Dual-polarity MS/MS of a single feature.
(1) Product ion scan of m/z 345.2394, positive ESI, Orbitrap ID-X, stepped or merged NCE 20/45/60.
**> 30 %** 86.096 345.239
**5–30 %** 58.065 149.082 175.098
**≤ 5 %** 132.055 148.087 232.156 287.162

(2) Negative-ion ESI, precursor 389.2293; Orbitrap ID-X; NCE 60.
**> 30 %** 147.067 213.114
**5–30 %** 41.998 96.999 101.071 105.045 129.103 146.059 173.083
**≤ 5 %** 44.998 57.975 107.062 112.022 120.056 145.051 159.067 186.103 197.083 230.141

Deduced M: 344.2321 from 345.2394 as [M+H]+, 344.2311 from 389.2293 as [M+HCOO]-.
1. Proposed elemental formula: C18H28N6O
2. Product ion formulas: from the [M+HCOO]- precursor, 213.114 C12H13N4-, 173.083 C9H9N4-, 147.067 C7H7N4-, 105.045 C6H5N2-, 41.998 CNO-
3. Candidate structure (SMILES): CCN(CC)CC(=O)NCC1CC(Nc2ncnc3cc(C)[nH]c23)C1
